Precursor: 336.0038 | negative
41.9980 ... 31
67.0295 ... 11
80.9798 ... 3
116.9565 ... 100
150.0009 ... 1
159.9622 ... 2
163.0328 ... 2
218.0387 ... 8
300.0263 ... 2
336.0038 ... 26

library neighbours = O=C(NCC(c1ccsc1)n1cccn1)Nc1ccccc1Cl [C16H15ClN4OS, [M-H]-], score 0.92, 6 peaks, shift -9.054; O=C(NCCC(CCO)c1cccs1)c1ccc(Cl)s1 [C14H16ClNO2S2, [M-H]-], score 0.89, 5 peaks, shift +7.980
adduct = [M-H]-
formula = C14H12ClN3OS2
fragments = 116.9565 C4H2ClS-; 67.0295 C3H3N2-; 41.9980 CNO-
smiles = O=C(NCC(c1cccs1)n1cccn1)c1ccc(Cl)s1
instrument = Orbitrap ID-X
collision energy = 20% (normalized)
